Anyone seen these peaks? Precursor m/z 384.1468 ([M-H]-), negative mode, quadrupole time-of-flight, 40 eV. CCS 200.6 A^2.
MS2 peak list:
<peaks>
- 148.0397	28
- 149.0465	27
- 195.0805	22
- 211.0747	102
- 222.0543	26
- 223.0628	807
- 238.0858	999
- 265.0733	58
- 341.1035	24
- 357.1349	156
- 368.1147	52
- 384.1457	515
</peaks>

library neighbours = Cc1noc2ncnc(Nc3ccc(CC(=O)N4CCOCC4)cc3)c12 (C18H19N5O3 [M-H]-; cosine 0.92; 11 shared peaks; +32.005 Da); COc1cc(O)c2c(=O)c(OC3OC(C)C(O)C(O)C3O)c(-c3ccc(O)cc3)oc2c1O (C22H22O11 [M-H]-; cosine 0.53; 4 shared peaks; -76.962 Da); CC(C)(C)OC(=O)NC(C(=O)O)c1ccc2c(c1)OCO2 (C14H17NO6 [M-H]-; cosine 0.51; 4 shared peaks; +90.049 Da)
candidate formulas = C22H19N5O2 (+0.5 ppm), C17H20ClN9 (+2.7 ppm), C15H24FN7S2 (+5.7 ppm), C16H23F4NO5 (+7.4 ppm), C22H24FNO2S (+7.5 ppm); 86 CHNOPSFCl formulas within 10 ppm
formula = C22H19N5O2
fragments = 368.1147 C21H14N5O2-; 357.1349 C21H17N4O2-; 265.0733 C14H9N4O2-; 223.0628 C12H7N4O-
groups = amide, aniline nitrogen, benzene ring, pyrimidine
smiles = Cc1noc2ncnc(Nc3ccc(CC(=O)N4CCc5ccccc54)cc3)c12
